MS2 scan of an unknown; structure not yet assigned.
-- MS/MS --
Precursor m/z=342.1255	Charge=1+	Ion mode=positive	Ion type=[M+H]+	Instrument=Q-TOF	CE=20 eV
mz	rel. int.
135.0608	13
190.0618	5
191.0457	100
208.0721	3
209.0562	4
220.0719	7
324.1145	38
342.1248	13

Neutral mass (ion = [M+H]+): 342.1255 - 1.0073 = 341.1182 Da.
Q: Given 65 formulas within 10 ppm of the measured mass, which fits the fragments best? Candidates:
C15H17F2N3O4 -1.4 ppm, 100%
C18H16FN3O3 +1.9 ppm, 100%
C10H15N9O5 -4.1 ppm, 100%
Same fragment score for C18H16FN3O3 and C10H15N9O5; reported formula C18H16FN3O3 (error +1.9 ppm, RDBE 12).
Fragments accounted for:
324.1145 C18H15FN3O2+, loss of water (H2O)
220.0719 C10H10N3O3+, loss of C8H7F
191.0457 C9H7N2O3+, loss of C9H10FN
135.0608 C9H8F+, loss of C9H9N3O3
Likely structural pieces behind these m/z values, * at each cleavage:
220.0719 *C(*)NC(=O)c1c(C)oc2ncn(C)c(=O)c12
191.0457 *C(=O)c1c(C)oc2ncn(C)c(=O)c12
135.0608 *C1CC1c1ccc(F)cc1
Identified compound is N-[2-(4-fluorophenyl)cyclopropyl]-3,6-dimethyl-4-oxo-3H,4H-furo[2,3-d]pyrimidine-5-carboxamide; C18H16FN3O3; Cc1oc2ncn(C)c(=O)c2c1C(=O)NC1CC1c1ccc(F)cc1
